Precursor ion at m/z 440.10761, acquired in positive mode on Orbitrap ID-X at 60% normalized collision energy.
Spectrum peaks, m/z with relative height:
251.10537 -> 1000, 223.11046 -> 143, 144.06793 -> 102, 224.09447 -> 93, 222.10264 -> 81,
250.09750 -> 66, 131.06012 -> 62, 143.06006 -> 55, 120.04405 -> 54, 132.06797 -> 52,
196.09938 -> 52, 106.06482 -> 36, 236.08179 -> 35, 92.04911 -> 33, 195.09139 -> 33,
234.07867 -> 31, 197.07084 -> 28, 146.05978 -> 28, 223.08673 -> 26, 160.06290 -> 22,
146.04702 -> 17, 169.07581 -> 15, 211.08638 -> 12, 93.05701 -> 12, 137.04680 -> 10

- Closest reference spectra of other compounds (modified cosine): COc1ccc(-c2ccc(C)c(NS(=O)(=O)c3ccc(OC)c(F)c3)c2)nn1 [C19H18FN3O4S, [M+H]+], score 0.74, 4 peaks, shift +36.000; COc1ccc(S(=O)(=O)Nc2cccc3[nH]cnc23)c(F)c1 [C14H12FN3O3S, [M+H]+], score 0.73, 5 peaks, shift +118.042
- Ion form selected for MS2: [M+H]+
- Possible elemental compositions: C22H18FN3O4S (+0.3 ppm), C14H22F4NO8P (-3.6 ppm), C16H29Cl2F2NO2S2 (+4.2 ppm), C14H17N9O6S (-4.4 ppm); 133 CHNOPSFCl formulas within 5 ppm
- Candidate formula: C22H18FN3O4S
- Candidate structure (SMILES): Cc1nc2ccccc2c(=O)n1-c1ccc(NS(=O)(=O)c2ccc(OC)c(F)c2)cc1
